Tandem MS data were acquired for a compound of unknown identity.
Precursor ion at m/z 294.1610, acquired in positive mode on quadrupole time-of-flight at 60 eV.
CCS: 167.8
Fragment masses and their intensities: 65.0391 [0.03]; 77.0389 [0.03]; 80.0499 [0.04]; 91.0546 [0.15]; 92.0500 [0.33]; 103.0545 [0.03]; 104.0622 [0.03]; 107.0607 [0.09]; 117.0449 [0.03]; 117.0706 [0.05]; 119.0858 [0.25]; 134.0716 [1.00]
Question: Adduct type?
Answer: [M+H]+
Question: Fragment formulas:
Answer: 134.0716 C7H8N3+; 119.0858 C9H11+; 117.0706 C9H9+; 104.0622 C8H8+; 103.0545 C8H7+; 91.0546 C7H7+
Question: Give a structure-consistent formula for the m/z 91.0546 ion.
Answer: C7H7+
Question: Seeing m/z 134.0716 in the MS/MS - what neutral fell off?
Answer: C11H12O
Question: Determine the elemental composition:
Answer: C18H19N3O
Question: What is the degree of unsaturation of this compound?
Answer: 11
Question: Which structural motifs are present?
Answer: amide; benzene ring; imidazole
Question: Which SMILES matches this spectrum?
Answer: Cc1ccc(CCC(=O)Nc2nc3ccccc3[nH]2)c(C)c1
